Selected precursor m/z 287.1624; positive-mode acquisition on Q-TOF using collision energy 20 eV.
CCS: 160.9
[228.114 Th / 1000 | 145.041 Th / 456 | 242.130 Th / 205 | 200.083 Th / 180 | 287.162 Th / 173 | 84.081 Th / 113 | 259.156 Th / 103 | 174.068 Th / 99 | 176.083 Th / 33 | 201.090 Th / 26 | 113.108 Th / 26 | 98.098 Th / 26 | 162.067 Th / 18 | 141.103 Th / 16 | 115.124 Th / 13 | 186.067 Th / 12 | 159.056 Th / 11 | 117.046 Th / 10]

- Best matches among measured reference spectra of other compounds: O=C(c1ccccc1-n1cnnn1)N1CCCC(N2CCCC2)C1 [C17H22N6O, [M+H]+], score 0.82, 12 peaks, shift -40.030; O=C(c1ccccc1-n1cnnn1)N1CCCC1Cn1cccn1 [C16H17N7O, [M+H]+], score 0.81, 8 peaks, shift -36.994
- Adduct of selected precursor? [M+H]+
- Suggest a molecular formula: C14H18N6O
- Assign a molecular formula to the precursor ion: C14H19N6O+
- Are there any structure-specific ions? 84.081 = tetrahydropyridinium (piperidine type)
- Propose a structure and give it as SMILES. N(C)C1CCCN(C(=O)c2ccccc2-n2cnnn2)C1
